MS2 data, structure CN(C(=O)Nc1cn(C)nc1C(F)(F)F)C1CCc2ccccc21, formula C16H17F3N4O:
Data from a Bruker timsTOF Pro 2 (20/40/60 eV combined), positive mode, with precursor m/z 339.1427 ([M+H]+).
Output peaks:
```text
(91.0545 11)
(115.0547 23)
(117.0703 100)
(146.0527 2)
(148.0385 5)
(163.0621 70)
(172.0330 3)
(183.0682 17)
(203.0746 47)
(223.0808 17)
(339.1424 4)
```
Ion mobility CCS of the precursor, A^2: 170.0
